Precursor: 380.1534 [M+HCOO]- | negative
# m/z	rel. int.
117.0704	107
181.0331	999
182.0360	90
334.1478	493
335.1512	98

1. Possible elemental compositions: C10H21N7O6 (-0.4 ppm), C18H25NO3S (-0.9 ppm), C12H26N5O2PS (+2.1 ppm), C19H23F2NS (+9.8 ppm); 38 CHNOPSFCl formulas within 10 ppm
2. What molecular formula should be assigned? C18H25NO3S
3. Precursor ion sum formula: C19H26NO5S-
4. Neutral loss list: CH2O2 (formic acid from the adduct) to 334.1478
5. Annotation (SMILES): CC1CCCC(NC(=O)C2CCS(=O)(=O)c3ccccc32)C1C
6. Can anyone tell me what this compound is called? N-(2,3-dimethylcyclohexyl)-1,1-dioxo-3,4-dihydro-2H-1lambda6-benzothiopyran-4-carboxamide
7. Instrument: Bruker timsTOF Pro 2
8. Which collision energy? 20/40/60 eV combined
9. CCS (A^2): 191.8
